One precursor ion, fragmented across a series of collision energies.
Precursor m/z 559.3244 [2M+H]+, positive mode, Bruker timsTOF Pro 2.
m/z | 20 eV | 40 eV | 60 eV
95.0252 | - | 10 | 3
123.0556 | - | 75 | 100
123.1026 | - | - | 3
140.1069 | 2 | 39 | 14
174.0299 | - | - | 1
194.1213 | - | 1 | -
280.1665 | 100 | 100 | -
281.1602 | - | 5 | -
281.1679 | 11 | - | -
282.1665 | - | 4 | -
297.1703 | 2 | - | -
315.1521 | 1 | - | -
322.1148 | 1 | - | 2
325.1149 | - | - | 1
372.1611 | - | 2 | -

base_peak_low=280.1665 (C14H22N3O3+); base_peak_high=123.0556 (C6H7N2O+)
Molecular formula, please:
C14H21N3O3
Structure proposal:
CCn1cc(C(=O)N2CCCCC2CCC(=O)O)cn1
